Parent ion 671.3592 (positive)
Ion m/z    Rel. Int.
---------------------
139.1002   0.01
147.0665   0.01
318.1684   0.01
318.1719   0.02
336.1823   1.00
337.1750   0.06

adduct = [2M+H]+
formula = C19H21N5O
fragments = 336.1823 C19H22N5O+
smiles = O=C(Cc1ccc(-n2cccn2)cc1)Nc1cc(C2CCCC2)[nH]n1
instrument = Bruker timsTOF Pro 2
collision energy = 40 eV
ccs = 251.1
